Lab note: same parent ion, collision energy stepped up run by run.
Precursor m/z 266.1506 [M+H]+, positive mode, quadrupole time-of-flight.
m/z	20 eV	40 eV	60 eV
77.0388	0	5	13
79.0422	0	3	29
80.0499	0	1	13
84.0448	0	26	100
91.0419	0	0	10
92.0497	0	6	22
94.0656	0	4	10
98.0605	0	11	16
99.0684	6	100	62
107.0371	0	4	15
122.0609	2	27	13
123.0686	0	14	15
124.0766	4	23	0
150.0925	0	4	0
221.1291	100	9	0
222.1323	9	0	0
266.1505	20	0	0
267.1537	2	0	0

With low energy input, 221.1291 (C12H17N2O2+) is the prominent product ion; with high energy input, 84.0448 (C4H6NO+) is.
Fragment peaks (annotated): 221.1291 C12H17N2O2+, 124.0766 C7H10NO+, 123.0686 C7H9NO+, 122.0609 C7H8NO+, 107.0371 C6H5NO+, 99.0684 C5H9NO+, 98.0605 C5H8NO+, 94.0656 C6H8N+
MolecularFormula: C13H19N3O3
Can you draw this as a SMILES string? COc1cccc(CN2CCOC(C)C2C(N)=O)n1
Chemical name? (2R,3S)-4-[(6-methoxypyridin-2-yl)methyl]-2-methylmorpholine-3-carboxamide
